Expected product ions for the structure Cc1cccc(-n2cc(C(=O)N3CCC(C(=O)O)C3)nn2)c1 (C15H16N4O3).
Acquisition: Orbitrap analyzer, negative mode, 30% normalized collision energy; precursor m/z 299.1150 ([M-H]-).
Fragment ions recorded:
30-100%	114.0555 [C5H8NO2-]
5-30%	130.0656 158.0606 173.0713 227.1184
0-5%	96.0450 [C5H6NO-] 112.0399 [C5H6NO2-] 131.0609
